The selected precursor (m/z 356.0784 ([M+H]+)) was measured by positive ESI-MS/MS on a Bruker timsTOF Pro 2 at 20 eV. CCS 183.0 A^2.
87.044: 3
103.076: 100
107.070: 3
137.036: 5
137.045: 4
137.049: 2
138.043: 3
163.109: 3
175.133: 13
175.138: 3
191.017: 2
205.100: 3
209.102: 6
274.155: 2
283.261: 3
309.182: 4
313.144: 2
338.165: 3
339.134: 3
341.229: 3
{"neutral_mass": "355.0701", "candidate_formulas": "C13H16F3NO5S (+2.8 ppm), C19H17NO2S2 (+3.0 ppm), C16H13N5O3S (-7.8 ppm), C12H16ClF2N3O5 (-9.9 ppm); 111 CHNOPSFCl formulas within 10 ppm", "formula": "C13H16F3NO5S", "smiles": "COC(=O)C(NS(=O)(=O)c1ccc(OC(F)(F)F)cc1)C(C)C"}
